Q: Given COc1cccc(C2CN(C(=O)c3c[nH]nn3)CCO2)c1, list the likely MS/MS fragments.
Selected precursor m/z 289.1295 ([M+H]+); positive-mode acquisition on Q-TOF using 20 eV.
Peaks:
big peaks [> 30 %]: 139.0618 [C5H7N4O+], 289.1295 [C14H17N4O3+] | mid-size peaks [5–30 %]: 140.0457 [C5H6N3O2+], 174.0918 [C11H12NO+], 176.1069 [C11H14NO+], 188.1013, 194.1179 [C11H16NO2+], 233.1289, 243.1134, 261.1234, 271.1190 [C14H15N4O2+]
CCS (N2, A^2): 243.8
